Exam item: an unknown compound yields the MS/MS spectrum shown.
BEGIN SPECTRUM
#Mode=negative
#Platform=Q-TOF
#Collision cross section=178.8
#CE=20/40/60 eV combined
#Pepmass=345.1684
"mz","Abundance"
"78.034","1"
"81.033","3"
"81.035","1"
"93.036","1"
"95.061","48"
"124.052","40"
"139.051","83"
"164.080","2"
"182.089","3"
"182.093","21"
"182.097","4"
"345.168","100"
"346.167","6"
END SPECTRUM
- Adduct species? [M-H]-
- Neutral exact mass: 346.1753
- Identify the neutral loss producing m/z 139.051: C10H14N4O
- Composition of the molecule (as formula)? C16H22N6O3
- Contained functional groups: amide, aniline nitrogen, morpholine, pyrazole
- SMILES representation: CCc1cc(C(=O)N2CCOC(CNc3nccn(C)c3=O)C2)[nH]n1
